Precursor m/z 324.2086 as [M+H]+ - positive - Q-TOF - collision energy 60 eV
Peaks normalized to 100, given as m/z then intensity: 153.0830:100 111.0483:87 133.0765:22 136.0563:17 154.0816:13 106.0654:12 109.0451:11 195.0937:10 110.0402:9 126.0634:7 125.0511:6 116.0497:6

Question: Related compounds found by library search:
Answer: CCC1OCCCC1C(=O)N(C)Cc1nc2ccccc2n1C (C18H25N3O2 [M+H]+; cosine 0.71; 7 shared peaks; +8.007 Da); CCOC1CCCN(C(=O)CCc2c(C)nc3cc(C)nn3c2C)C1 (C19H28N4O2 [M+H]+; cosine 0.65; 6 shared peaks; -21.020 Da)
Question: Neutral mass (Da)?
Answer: 323.2009
Question: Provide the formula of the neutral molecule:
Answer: C17H26FN3O2
Question: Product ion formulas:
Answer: 195.0937 C10H12FN2O+, 153.0830 C8H10FN2+, 136.0563 C8H7FN+, 133.0765 C8H9N2+, 111.0483 C6H6FN+, 110.0402 C6H5FN+, 109.0451 C7H6F+, 106.0654 C7H8N+
Question: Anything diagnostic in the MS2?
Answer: 109.0451 = fluorobenzyl
Question: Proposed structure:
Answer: CC(=O)Nc1cc(NC(C)C(=O)N(C(C)C)C(C)C)ccc1F
